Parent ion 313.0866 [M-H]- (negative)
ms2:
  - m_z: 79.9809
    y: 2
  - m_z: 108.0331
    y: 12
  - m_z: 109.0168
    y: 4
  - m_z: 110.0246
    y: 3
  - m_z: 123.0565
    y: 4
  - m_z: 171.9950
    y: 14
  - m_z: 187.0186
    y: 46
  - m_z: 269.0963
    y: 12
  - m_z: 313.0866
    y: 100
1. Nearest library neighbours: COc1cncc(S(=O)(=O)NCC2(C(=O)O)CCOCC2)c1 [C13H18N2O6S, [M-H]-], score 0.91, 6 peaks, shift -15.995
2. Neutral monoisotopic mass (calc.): 314.0936
3. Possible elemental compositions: C13H18N2O5S (+0.7 ppm), C12H16FN4O3P (-1.7 ppm), C16H14F4O2 (+2.8 ppm), C10H20Cl2N4O3 (+8.4 ppm); 65 CHNOPSFCl formulas within 10 ppm
4. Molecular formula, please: C13H18N2O5S
5. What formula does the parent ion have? C13H17N2O5S-
6. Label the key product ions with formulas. 269.0963 C12H17N2O3S-; 187.0186 C6H7N2O3S-; 171.9950 C5H4N2O3S-
7. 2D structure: N(C1CCCC(C(=O)O)C1)S(=O)(=O)c1cncc(OC)c1
8. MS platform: Bruker timsTOF Pro 2
9. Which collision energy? stepped 20/40/60 eV
10. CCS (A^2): 174.0
